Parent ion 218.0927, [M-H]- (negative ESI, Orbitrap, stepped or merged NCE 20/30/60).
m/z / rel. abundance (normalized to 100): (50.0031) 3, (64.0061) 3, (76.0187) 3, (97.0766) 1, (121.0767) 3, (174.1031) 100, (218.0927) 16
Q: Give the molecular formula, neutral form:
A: C11H13N3O2
Q: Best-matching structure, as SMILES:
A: C(=O)(O)c1cnc2c(cnn2CC(C)C)c1
Q: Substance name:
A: 1-(2-methylpropyl)-1H-pyrazolo[3,4-b]pyridine-5-carboxylic acid
